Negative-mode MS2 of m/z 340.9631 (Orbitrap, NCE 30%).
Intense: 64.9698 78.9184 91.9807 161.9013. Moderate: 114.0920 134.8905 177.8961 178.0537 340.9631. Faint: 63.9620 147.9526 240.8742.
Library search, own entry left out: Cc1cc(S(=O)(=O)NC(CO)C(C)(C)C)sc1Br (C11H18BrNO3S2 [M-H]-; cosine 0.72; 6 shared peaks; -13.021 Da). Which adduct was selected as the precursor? [M-H]-. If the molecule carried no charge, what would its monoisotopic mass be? 341.9707. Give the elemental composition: C9H15BrN2O3S2. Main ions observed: 178.0537 C6H12NO3S-, 161.9013 C3HBrNS-, 91.9807 CH2NO2S-, 78.9184 Br-, 64.9698 HO2S-. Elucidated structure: CC(C)CC(O)CNS(=O)(=O)c1sncc1Br.
